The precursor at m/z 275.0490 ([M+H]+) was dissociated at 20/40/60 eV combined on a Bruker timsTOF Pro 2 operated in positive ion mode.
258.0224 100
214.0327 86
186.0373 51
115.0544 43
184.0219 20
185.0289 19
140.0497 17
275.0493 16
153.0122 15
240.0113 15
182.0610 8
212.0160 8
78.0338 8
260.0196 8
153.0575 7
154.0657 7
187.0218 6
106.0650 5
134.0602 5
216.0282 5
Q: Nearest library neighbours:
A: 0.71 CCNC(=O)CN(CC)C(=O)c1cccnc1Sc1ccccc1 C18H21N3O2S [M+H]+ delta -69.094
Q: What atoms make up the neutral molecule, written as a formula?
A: C13H10N2O3S
Q: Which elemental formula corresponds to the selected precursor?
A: C13H11N2O3S+
Q: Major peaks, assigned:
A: 258.0224 C13H8NO3S+; 214.0327 C12H8NOS+; 186.0373 C11H8NS+; 184.0219 C11H6NS+; 153.0122 C6H5N2OS+
Q: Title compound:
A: 4-[(3-carbamoylpyridin-2-yl)sulfanyl]benzoic acid
Q: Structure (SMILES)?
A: NC(=O)c1cccnc1Sc1ccc(C(=O)O)cc1
